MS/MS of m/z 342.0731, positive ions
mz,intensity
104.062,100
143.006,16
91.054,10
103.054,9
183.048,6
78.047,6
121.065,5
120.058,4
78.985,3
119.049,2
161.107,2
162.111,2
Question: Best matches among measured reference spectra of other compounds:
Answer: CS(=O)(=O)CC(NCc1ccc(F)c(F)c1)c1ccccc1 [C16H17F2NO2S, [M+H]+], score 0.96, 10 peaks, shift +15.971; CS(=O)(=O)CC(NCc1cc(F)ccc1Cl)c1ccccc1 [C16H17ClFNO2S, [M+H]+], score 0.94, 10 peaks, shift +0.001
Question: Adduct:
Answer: [M+H]+
Question: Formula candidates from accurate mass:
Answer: C16H17ClFNO2S (+1.7 ppm), C13H18ClF2NO3S (-1.7 ppm), C11H12ClN7O4 (+5.6 ppm), C11H11F4N3O5 (+6.9 ppm), C10H20N3O4PS2 (+7.4 ppm); 97 CHNOPSFCl formulas within 10 ppm
Question: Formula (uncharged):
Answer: C16H17ClFNO2S
Question: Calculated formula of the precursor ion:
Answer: C16H18ClFNO2S+
Question: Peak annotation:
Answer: 183.048 C9H11O2S+, 143.006 C7H5ClF+, 104.062 C8H8+, 103.054 C8H7+, 91.054 C7H7+
Question: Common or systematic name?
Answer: [(3-chloro-2-fluorophenyl)methyl](2-methanesulfonyl-1-phenylethyl)amine
Question: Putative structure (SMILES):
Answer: CS(=O)(=O)CC(NCc1cccc(Cl)c1F)c1ccccc1
Question: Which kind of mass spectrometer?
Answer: Bruker timsTOF Pro 2
Question: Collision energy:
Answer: 40 eV
Question: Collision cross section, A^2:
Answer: 173.0
